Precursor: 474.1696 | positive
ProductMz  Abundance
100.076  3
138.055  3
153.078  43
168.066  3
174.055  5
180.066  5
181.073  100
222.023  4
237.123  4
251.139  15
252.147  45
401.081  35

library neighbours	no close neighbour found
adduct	[M+H]+
neutral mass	473.1621
formula	C23H27N3O6S
smiles	CCN(CC)C(=O)c1cc(NS(=O)(=O)c2ccc3[nH]c(=O)cc(C)c3c2)c(OC)c(OC)c1
instrument	Orbitrap ID-X
collision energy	30% (normalized)
